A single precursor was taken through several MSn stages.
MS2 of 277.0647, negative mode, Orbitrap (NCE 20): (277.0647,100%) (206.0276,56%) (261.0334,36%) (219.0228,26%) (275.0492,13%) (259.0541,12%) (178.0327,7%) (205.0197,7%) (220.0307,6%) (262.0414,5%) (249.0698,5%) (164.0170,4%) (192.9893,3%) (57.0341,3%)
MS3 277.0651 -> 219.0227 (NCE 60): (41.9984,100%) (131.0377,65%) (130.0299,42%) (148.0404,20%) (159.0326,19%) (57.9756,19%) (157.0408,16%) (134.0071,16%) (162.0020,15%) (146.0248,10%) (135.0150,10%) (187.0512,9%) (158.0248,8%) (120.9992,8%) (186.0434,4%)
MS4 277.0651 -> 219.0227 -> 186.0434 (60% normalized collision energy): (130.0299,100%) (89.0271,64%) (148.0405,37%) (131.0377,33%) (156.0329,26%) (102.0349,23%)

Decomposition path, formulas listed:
C13H13N2O3S- -(C3H6O)-> C10H7N2O2S- -(HS)-> C10H6N2O2-
{"adduct": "[M-H]-", "formula": "C13H14N2O3S", "smiles": "CC1(O)CN(C(=O)c2ccc3c(c2)NC(=O)CS3)C1"}
